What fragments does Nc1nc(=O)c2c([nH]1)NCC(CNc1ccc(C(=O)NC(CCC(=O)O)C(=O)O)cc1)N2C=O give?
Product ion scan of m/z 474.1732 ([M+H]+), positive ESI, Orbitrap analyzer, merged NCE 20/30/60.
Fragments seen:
> 30 % at m/z 120.0443	166.0724	208.0830	327.1200.
5–30 % at m/z 134.0600	152.0567	163.0615	165.0646	167.0439	180.0881	299.1253.
≤ 5 % at m/z 345.1304.
